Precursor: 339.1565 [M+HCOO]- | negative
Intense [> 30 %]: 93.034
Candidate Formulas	C15H22N2O4 (+1.2 ppm), C15H25ClF2O (+7.1 ppm), C14H25F2O2P (+7.7 ppm), C13H21F3N2O2 (+9.5 ppm); 21 CHNOPSFCl formulas within 10 ppm
Formula	C15H22N2O4
Precursor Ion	C16H23N2O6-
Smiles	CC(CNC(=O)N1CCOC(CO)C1)Oc1ccccc1
Name	2-(hydroxymethyl)-N-(2-phenoxypropyl)morpholine-4-carboxamide
Instrument	Bruker timsTOF Pro 2
Collision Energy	60 eV
Ccs	181.3
